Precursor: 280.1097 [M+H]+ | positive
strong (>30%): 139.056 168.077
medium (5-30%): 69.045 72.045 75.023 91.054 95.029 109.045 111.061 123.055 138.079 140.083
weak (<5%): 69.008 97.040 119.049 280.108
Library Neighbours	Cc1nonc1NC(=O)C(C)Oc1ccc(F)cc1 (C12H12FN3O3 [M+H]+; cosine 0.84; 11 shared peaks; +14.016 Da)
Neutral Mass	279.1019
Formula	C13H14FN3O3
Fragments	139.056 C8H8FO+; 111.061 C7H8F+; 109.045 C7H6F+; 95.029 C6H4F+; 91.054 C7H7+; 75.023 C6H3+; 72.045 C3H6NO+; 69.045 C3H5N2+
Diagnostic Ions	109.045 = fluorobenzyl
Rdbe	8
Groups	amide; benzene ring; aryl fluoride
Smiles	CCc1nonc1NC(=O)C(C)Oc1ccccc1F
Instrument	Bruker timsTOF Pro 2
Collision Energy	20/40/60 eV combined
Ccs	158.0
